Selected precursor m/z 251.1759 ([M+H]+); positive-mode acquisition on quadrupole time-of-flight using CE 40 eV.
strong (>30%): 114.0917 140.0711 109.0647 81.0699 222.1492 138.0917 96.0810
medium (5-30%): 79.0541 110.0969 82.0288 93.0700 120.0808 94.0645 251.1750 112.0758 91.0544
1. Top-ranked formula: C14H22N2O2
2. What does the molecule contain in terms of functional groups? amide; secondary amine; piperidine; morpholine
3. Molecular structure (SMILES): O=C(C1CC12CCNCC2)N1CC2CCC(C1)O2
